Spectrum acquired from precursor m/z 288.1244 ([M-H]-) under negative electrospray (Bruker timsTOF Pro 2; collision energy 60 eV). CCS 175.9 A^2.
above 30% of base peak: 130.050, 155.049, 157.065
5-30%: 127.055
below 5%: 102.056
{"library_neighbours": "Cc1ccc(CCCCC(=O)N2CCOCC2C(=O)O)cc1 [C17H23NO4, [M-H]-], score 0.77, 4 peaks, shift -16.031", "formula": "C16H19NO4", "name": "4-[2-(2,3-dihydro-1H-inden-5-yl)acetyl]morpholine-3-carboxylic acid", "smiles": "O=C(O)C1COCCN1C(=O)Cc1ccc2c(c1)CCC2"}
